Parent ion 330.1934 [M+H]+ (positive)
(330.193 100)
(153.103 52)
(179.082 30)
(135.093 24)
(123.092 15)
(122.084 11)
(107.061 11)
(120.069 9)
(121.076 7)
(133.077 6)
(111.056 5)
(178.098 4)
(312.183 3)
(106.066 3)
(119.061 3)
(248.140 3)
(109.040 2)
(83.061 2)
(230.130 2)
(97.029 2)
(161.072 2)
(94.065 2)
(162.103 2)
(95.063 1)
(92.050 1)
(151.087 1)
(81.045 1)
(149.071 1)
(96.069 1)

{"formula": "C17H23N5O2", "smiles": "CN(C)c1cc(CNC(=O)C2CCOC2c2nccn2C)ccn1", "instrument": "Bruker timsTOF Pro 2", "collision_energy": "stepped 20/40/60 eV", "ccs": "184.9"}
